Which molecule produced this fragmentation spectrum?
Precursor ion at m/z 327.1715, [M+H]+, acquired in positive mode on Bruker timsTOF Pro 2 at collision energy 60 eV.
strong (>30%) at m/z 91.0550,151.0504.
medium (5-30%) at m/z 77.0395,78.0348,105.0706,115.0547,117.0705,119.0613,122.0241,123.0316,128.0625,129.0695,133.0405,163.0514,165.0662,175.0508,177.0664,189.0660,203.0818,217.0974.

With [M+H]+ as the ion type, we get M = 327.1715 - 1.0073 = 326.1642.
Q: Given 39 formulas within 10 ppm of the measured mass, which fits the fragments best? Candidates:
C12H22N8OS +1.5 ppm, 100%
C19H22N2O3 +3.6 ppm, 100%
C14H23ClN6O +6.2 ppm, 100%
C13H23N6O2P +6.8 ppm, 100%
C12H19FN8O2 +8.3 ppm, 100%
Parsimony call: C19H22N2O3 (+3.6 ppm, RDBE 10) beats C12H22N8OS, which covers the fragments equally but needs more heteroatom kinds.
What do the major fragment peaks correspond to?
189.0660 C10H9N2O2+, loss of C9H14O
151.0504 C7H7N2O2+, loss of C12H16O
128.0625 C10H8+, loss of C9H15N2O3
122.0241 C6H4NO2+, loss of C13H19NO
91.0550 C7H7+, loss of C12H16N2O3; benzyl/tropylium
Fragment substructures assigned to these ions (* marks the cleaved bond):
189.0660 *CCCN(C*)c1ccc(C(=O)O)cn1
122.0241 *c1ccc(C(=O)O)cn1
91.0550 *Cc1ccccc1
It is 6-[3-benzyl-3-(hydroxymethyl)piperidin-1-yl]pyridine-3-carboxylic acid, C19H22N2O3; SMILES string O=C(O)c1ccc(N2CCCC(CO)(Cc3ccccc3)C2)nc1.
